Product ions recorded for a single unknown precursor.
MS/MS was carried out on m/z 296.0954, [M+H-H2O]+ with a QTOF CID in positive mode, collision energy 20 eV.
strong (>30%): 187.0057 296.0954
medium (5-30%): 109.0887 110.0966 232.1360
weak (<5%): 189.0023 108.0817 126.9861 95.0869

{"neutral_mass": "313.0984", "precursor_ion": "C14H18NO4S+", "fragments": "187.0057 C7H7O4S+, 126.9861 C5H3O2S+, 110.0966 C7H12N+, 109.0887 C7H11N+, 108.0817 C7H10N+", "formula": "C14H19NO5S", "rdbe": "6", "groups": "carboxylic acid, sulfonamide, pyrrolidine, furan", "smiles": "Cc1oc(C)c(S(=O)(=O)N2CC3CCCC3C2)c1C(=O)O"}
